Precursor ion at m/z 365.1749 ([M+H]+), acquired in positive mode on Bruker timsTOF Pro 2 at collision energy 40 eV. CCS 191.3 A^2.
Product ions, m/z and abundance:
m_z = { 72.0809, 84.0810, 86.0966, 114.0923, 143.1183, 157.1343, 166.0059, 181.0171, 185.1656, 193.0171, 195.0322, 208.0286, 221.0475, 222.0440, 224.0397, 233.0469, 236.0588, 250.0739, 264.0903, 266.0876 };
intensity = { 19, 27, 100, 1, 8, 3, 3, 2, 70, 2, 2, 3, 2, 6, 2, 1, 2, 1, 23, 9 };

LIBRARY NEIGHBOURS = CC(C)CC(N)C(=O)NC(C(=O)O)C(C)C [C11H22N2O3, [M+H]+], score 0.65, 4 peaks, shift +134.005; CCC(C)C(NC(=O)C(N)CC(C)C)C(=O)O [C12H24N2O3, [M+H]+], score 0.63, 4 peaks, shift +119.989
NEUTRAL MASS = 364.1666
CANDIDATE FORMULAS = C16H24N6O2S (-1.4 ppm), C18H25ClN4O2 (+2.8 ppm), C18H22F2N4O2 (-9.5 ppm); 70 CHNOPSFCl formulas within 10 ppm
FORMULA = C18H25ClN4O2
FRAGMENTS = 264.0903 C13H15ClN3O+; 185.1656 C10H21N2O+; 86.0966 C5H12N+; 84.0810 C5H10N+; 72.0809 C4H10N+
SMILES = CCCN(CC(=O)NCC(C)C)Cc1nc2cc(Cl)ccc2c(=O)[nH]1
